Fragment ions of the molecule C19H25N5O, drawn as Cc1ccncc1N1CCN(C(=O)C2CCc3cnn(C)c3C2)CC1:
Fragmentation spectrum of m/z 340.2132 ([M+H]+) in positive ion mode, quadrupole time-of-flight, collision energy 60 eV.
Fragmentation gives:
77.0387   11 C6H5+
91.0540   7
92.0503   7 C6H6N+
93.0580   17 C6H7N+
94.0657   31 C6H8N+
95.0619   7 C5H7N2+
108.0816   12 C7H10N+
119.0610   11 C7H7N2+
120.0687   12 C7H8N2+
133.0766   7 C8H9N2+
135.0925   100 C8H11N2+
178.1345   9 C10H16N3+
